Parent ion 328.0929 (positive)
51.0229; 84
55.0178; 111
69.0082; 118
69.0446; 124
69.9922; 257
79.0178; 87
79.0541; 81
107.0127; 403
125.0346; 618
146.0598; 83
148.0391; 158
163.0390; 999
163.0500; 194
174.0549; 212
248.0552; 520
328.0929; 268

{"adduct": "[M+H]+", "neutral_mass": "327.0855", "candidate_formulas": "C12H9F4N7 (+0.2 ppm), C16H13N3O5 (+0.3 ppm), C10H19Cl2N5O3 (-2.7 ppm), C12H20F2NO3PS (-4.1 ppm), C13H20ClF2NO2S (-4.6 ppm); 36 CHNOPSFCl formulas within 5 ppm", "formula": "C16H13N3O5", "smiles": "Cc1cc(NC(=O)c2cc(-c3ccc4c(c3)OCCO4)on2)no1", "instrument": "Orbitrap ID-X, MSn scans merged into one pseudo-MS2", "collision_energy": "merged NCE 20/30/40/60"}
